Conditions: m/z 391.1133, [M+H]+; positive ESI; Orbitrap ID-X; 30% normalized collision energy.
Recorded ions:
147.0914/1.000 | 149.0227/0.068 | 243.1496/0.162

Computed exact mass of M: 390.1072. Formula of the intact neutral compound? C19H22N2O3S2. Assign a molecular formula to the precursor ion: C19H23N2O3S2+. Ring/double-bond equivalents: 10. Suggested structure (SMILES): O=C(Nc1ccc2c(c1)CCCN2S(=O)(=O)c1cccs1)C1CCCC1.
